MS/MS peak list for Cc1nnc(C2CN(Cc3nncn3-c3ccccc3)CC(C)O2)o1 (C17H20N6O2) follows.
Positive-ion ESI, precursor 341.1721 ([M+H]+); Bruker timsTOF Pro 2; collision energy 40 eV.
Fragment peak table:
84.081 4% C5H10N+ / 111.056 40% C5H7N2O+ / 112.076 100% C6H10NO+ / 127.051 3% C5H7N2O2+ / 146.072 20% C8H8N3+ / 155.082 3% C7H11N2O2+ / 196.109 83% C9H14N3O2+ / 215.130 6% C12H15N4+
CCS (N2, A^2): 179.9
